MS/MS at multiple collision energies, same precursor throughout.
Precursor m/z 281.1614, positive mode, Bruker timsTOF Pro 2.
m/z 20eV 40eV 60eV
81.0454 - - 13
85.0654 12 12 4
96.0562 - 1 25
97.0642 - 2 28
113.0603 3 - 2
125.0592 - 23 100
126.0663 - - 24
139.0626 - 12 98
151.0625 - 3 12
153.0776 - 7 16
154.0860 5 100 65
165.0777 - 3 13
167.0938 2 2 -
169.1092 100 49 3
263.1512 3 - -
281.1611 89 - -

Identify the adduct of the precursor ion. [M+H]+. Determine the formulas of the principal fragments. 169.1092 C7H13N4O+, 165.0777 C7H9N4O+, 153.0776 C6H9N4O+, 151.0625 C6H7N4O+, 97.0642 C6H9O+, 96.0562 C4H6N3+, 85.0654 C5H9O+, 81.0454 C4H5N2+. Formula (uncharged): C13H20N4O3. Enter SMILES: COc1ncnc(N(C)C)c1NC(=O)C1CCOCC1. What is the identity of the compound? N-[4-(dimethylamino)-6-methoxypyrimidin-5-yl]oxane-4-carboxamide.
